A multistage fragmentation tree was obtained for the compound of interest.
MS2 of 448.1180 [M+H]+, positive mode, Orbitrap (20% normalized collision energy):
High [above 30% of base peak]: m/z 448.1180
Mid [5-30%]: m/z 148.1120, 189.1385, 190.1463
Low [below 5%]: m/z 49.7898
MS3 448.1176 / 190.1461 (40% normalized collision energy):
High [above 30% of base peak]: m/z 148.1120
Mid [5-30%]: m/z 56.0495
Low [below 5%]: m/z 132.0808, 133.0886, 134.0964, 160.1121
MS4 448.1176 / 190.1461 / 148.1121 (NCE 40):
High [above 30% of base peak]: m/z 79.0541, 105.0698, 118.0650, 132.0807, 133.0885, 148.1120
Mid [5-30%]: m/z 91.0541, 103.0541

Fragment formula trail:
C21H26N3O2S3+, minus C9H8NO2S3 gives C12H18N2+, minus C2H4N gives C10H14N+
formula	C21H25N3O2S3
smiles	c1(-c2csc(C)n2)cc(S(=O)(=O)N2CCN(c3cccc(C)c3C)CC2)c(C)s1
name	1-(2,3-DIMETHYLPHENYL)-4-{[2-METHYL-5-(2-METHYL-1,3-THIAZOL-4-YL)THIOPHEN-3-YL]SULFONYL}PIPERAZINE
